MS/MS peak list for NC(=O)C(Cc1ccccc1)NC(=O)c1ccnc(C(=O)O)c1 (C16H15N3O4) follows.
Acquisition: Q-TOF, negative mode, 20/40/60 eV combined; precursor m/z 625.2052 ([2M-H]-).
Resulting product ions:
+++ (> 30 %) at m/z 268.110 [C15H14N3O2-], 312.100 [C16H14N3O4-].
++ (5–30 %) at m/z 121.041 [C6H5N2O-].
+ (≤ 5 %) at m/z 177.055.
